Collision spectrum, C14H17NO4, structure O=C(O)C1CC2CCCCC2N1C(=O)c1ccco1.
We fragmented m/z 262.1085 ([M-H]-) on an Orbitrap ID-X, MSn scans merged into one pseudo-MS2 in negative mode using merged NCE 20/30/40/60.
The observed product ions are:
41.0030(0.09) <C2HO->,49.0081(0.04) <C4H->,66.0109(0.28) <C4H2O->,67.0187(0.35) <C4H3O->,95.0136(0.16) <C5H3O2->,218.1180(1.00) <C13H16NO2->,262.1078(0.27) <C14H16NO4->
